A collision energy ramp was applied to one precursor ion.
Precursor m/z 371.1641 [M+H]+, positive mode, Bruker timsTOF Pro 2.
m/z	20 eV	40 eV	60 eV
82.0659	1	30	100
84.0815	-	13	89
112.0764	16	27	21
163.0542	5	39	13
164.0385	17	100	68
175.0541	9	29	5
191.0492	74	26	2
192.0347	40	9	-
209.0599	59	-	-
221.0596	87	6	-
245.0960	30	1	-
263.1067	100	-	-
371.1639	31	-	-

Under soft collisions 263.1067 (C10H19N2O4S+) leads; under hard collisions 82.0659 (C5H8N+) leads.
Q: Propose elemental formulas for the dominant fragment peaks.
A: 263.1067 C10H19N2O4S+; 245.0960 C10H17N2O3S+; 192.0347 C6H10NO4S+; 164.0385 C5H10NO3S+; 112.0764 C6H10NO+; 84.0815 C5H10N+; 82.0659 C5H8N+
Q: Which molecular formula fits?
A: C17H26N2O5S
Q: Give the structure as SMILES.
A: OC(=O)C1CCN(S(=O)(=O)NCC(CC)Oc2cccc(C)c2)CC1
Q: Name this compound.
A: 1-{[2-(3-methylphenoxy)butyl]sulfamoyl}piperidine-4-carboxylic acid
